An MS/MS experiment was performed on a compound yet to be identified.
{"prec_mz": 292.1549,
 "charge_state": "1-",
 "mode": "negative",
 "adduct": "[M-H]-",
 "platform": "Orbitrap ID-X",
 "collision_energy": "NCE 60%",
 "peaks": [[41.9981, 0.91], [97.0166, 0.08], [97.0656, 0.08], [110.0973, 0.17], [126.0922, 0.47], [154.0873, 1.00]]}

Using [M-H]-, the arithmetic 292.1549 + 1.0073 gives 293.1622 Da for M.
We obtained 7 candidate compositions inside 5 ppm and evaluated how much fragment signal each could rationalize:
C11H24ClN5O2 +1.1 ppm, 100%
C10H24N5O3P +1.7 ppm, 100%
C16H23NO4 -1.8 ppm, 100%
Coverage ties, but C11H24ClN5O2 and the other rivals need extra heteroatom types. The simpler C16H23NO4 is right (-1.8 ppm; RDBE 6).
Taking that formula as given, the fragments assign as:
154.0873 C8H12NO2-, loss of C8H10O2
126.0922 C7H12NO-, loss of C9H10O3
110.0973 C7H12N-, loss of C9H10O4
97.0656 C6H9O-, loss of C10H13NO3
41.9981 CNO-, loss of C15H22O3; cyanate
Give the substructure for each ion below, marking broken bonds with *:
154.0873 *C(=O)C(*)NC(=O)CCCCC
126.0922 *C(*)NC(=O)CCCCC
97.0656 *C(=O)CCCCC
Answer: Defensamide; C16H23NO4; N(C(=O)CCCCC)C(Cc1ccc(O)cc1)C(=O)OC
